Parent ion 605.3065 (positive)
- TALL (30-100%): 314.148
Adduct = [2M+Na]+
Formula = C15H21N3O3
Precursor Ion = C30H42N6NaO6+
Instrument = Bruker timsTOF Pro 2
Collision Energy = 20 eV
Ccs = 232.8
